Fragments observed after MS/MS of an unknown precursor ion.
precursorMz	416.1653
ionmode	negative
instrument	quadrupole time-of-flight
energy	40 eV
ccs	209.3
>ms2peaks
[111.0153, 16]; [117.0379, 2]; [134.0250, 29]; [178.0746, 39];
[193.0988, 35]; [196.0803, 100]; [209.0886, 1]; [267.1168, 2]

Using [M-H]-, the arithmetic 416.1653 + 1.0073 gives 417.1726 Da for M.
Exam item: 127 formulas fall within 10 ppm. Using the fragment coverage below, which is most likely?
C19H21F2N7O2 +0.2 ppm, 100%
C14H27N9O2S2 -0.8 ppm, 100%
C21H27N3O4S +0.8 ppm, 100%
C16H22F3N7O3 -2.5 ppm, 100%
Coverage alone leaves C21H27N3O4S and C19H21F2N7O2 tied. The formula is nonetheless C21H27N3O4S (+0.8 ppm, RDBE 10).
Which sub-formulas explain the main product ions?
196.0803 C10H14NOS-, loss of C11H12N2O3
193.0988 C10H13N2O2-, loss of C11H13NO2S
178.0746 C9H10N2O2-, loss of C12H16NO2S
134.0250 C7H4NO2-, loss of C14H22N2O2S
111.0153 C5H5NS-, loss of C16H21N2O4
Here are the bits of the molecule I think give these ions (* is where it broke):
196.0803 *c1sc(NC(=O)C(C)(C)C)cc1C
193.0988 *N(C)CC(=O)Nc1ccc(OC)cc1
134.0250 *Oc1ccc(NC(*)=O)cc1
111.0153 *Nc1cc(C)c(*)s1
The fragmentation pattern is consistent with COc1ccc(NC(=O)CN(C)C(=O)c2sc(NC(=O)C(C)(C)C)cc2C)cc1, formula C21H27N3O4S.
